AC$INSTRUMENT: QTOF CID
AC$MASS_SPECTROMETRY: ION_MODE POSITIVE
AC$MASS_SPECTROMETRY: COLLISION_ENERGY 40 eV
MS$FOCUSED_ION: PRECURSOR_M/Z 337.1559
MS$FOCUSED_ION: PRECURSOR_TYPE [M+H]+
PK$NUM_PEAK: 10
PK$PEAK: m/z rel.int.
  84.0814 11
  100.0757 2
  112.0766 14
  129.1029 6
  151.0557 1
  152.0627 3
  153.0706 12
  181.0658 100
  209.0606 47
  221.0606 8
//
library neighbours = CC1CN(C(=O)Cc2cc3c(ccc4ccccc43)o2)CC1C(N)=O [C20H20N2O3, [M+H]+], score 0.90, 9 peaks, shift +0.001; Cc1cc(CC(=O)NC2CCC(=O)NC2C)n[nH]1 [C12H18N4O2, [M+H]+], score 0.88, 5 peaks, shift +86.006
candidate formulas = C15H23F3N2OS (+0.9 ppm), C19H25ClO3 (-1.8 ppm), C20H20N2O3 (+3.7 ppm), C17H24N2O3S (-6.4 ppm); 51 CHNOPSFCl formulas within 10 ppm
formula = C20H20N2O3
fragments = 209.0606 C14H9O2+; 181.0658 C13H9O+; 112.0766 C6H10NO+
diagnostic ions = 84.0814 = tetrahydropyridinium (piperidine type)
smiles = NC(=O)C1CCCN(C(=O)Cc2cc3c(ccc4ccccc43)o2)C1
